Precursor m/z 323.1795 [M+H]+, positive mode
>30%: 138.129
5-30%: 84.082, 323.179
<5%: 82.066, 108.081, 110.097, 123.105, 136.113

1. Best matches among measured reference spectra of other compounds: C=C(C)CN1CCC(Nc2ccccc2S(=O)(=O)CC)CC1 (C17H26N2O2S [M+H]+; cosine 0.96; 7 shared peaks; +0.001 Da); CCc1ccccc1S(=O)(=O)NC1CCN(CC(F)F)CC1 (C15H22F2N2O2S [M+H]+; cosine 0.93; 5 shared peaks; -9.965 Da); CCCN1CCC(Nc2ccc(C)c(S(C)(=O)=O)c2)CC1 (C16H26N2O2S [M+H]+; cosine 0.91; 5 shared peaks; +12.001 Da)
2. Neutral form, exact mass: 322.1715
3. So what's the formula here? C17H26N2O2S
4. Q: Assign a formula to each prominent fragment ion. 138.129 C9H16N+, 84.082 C5H10N+, 82.066 C5H8N+
5. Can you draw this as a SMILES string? C=C(C)CN1CCC(Nc2ccc(S(=O)(=O)CC)cc2)CC1
6. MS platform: Bruker timsTOF Pro 2
7. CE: stepped 20/40/60 eV
8. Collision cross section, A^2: 187.7
